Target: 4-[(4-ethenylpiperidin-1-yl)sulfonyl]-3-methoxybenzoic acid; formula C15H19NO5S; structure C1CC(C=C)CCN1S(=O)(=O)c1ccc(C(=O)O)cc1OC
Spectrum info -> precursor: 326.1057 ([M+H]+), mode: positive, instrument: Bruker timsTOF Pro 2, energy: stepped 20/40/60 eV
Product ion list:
68.0501|0.02 77.0391|0.10 79.0549|0.06 82.0658|0.17 93.0339|0.02 95.0495|0.09 95.0861|0.02 96.0817|0.04 105.0340|0.03 110.0971|0.12 119.0135|0.03 121.0291|0.10 123.0450|0.02 167.0347|0.12 215.0018|1.00 233.0120|0.07 244.0278|0.83 258.0435|0.08 326.1065|0.63
